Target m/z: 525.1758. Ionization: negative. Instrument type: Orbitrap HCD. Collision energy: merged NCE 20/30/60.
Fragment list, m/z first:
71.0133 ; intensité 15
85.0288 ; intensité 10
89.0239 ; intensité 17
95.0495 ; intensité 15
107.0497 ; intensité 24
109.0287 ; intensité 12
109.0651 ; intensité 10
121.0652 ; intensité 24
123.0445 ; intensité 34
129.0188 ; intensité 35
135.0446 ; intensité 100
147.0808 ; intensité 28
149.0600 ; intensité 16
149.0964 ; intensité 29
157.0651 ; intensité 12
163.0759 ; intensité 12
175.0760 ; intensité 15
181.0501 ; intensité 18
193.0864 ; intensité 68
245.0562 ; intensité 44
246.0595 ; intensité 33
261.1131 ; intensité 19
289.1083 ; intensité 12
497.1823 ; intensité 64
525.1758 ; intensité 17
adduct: [M-H]-
formula: C28H30O10
groups: lactone, ketone, alcohol, epoxide
smiles: CC12CC3OC(=O)C1COC14OC5(C2C1=O)C(O)(CCC1C4CC2OC24CC=CC(=O)C14C)C(=O)OC35C
name: Physalin F
reported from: Physalis minima, Physalis lagascae, Physalis angulata and others
